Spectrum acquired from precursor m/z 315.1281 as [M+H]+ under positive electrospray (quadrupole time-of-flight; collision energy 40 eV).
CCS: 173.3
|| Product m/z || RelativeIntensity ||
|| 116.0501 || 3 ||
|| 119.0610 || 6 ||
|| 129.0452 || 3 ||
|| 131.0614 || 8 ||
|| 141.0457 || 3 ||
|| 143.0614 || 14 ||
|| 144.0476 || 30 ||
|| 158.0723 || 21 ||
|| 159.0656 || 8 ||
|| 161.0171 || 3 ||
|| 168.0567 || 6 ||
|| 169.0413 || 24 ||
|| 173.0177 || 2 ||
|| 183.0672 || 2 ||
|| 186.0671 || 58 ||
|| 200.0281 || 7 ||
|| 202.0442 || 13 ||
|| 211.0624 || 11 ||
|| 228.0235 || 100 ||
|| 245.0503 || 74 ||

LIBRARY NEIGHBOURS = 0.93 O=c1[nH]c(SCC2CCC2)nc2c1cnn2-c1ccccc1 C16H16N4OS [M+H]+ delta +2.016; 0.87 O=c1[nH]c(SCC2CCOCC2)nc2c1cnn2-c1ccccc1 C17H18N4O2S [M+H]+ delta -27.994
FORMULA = C16H18N4OS
GROUPS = thioether; benzene ring; pyrazole; pyrimidine
SMILES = CC(C)C(C)Sc1nc2c(cnn2-c2ccccc2)c(=O)[nH]1
